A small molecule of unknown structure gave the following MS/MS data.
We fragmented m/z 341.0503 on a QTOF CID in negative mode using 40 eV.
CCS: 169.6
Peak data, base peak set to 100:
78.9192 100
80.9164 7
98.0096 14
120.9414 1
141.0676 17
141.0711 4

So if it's [M-H]-, the molecule itself is 341.0503 + 1.0073 = 342.0576 Da.
Allowing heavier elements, C14H19BrN2O3 fits at -1.0 ppm (RDBE 6).
The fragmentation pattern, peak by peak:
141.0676 C6H9N2O2-, loss of C8H9BrO
78.9192 Br-, loss of C14H18N2O3; bromide
Explained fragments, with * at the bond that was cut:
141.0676 *C(=O)NC(C(N)=O)C(C)C
These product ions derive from COc1ccc(Br)cc1CC(=O)NC(C(N)=O)C(C)C, molecular formula C14H19BrN2O3.
